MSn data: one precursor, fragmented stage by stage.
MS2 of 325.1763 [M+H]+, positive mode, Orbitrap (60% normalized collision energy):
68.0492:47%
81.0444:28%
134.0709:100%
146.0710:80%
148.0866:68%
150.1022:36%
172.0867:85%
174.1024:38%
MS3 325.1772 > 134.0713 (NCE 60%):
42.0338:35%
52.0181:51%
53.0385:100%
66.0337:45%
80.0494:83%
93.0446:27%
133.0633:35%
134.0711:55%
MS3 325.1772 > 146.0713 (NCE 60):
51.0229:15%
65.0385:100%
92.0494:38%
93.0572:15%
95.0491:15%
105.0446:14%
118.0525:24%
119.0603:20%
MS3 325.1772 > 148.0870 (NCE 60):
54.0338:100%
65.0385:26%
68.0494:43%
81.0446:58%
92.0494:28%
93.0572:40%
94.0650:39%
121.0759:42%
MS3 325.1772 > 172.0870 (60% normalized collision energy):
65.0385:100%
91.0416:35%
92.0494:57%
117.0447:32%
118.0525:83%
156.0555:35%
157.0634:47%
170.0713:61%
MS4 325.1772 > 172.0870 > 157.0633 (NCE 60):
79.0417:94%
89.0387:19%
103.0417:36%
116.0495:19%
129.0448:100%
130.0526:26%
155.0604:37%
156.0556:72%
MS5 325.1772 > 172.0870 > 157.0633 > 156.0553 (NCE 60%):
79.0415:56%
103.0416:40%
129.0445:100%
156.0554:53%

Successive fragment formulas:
C17H21N6O+ -(C10H13N3O)-> C7H8N3+
C17H21N6O+ -(C9H13N3O)-> C8H8N3+
C17H21N6O+ -(C9H11N3O)-> C8H10N3+
C17H21N6O+ -(C7H11N3O)-> C10H10N3+ -(CH3)-> C9H7N3+ -(H)-> C9H6N3+
Q: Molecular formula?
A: C17H20N6O
Q: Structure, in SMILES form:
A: Cc1cc(NCC2CCC(c3nc(C4CC4)n[nH]3)O2)c(C#N)cn1
